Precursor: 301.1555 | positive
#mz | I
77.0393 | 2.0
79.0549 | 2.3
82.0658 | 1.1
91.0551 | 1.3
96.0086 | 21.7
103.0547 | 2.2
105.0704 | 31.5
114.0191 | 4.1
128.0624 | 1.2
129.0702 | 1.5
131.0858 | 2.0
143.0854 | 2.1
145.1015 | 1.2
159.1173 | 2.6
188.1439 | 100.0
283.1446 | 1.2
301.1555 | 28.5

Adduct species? [M+H]+. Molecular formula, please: C17H20N2O3. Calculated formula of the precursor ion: C17H21N2O3+. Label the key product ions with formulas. 188.1439 C13H18N+; 105.0704 C8H9+; 96.0086 C4H2NO2+. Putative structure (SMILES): Cc1ccc(C2CCCCN2Cc2nc(C(=O)O)co2)cc1. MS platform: Bruker timsTOF Pro 2. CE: stepped 20/40/60 eV. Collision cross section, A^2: 171.5.
